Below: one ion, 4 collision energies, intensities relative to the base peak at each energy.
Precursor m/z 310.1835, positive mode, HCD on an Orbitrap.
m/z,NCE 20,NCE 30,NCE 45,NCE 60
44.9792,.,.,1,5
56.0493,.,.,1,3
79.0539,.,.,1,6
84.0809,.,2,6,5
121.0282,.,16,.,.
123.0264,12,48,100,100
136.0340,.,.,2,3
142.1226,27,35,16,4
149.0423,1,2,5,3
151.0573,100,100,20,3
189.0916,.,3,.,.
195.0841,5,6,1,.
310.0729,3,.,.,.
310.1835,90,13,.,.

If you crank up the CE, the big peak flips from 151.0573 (C9H11S+) to 123.0264 (C7H7S+).
Q: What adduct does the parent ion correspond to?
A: [M+H]+
Q: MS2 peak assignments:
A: 151.0573 C9H11S+, 142.1226 C8H16NO+, 123.0264 C7H7S+
Q: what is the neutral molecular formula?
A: C17H27NO2S
Q: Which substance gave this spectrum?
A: 2-(2,6-dimethyl-4-morpholinyl)ethyl 2-[(4-methylphenyl)sulfanyl]ethyl ether
Q: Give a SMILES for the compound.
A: Cc1ccc(SCCOCCN2CC(C)OC(C)C2)cc1
